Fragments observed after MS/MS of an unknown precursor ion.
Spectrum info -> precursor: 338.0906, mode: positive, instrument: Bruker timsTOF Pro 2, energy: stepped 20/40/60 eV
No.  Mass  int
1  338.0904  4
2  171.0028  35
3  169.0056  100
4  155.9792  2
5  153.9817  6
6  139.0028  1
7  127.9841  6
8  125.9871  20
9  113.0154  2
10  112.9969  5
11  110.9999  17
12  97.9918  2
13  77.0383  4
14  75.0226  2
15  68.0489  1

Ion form [M+H]+; neutral M computed as 338.0906 - 1.0073 = 337.0833.
10 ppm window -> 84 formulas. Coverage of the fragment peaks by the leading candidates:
C10H13F2N5O6 -0.2 ppm, 100%
C12H19NO8S +0.6 ppm, 100%
C15H16ClN3O4 +1.2 ppm, 100%
C14H16N3O5P +1.7 ppm, 100%
Fragment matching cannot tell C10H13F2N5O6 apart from C15H16ClN3O4; the correct formula is C15H16ClN3O4 (+1.2 ppm, RDBE 9).
Fragment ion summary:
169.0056 C8H6ClO2+, loss of C7H11N3O2
110.9999 C6H4Cl+, loss of C9H13N3O4
77.0383 C6H5+, loss of C9H12ClN3O4; phenyl
Solution: (3R,5R)-1-(5-chloro-2-methoxybenzoyl)-5-(3-methyl-1,2,4-oxadiazol-5-yl)pyrrolidin-3-ol (C15H16ClN3O4), SMILES c1(C2CC(O)CN2C(=O)c2cc(Cl)ccc2OC)nc(C)no1.
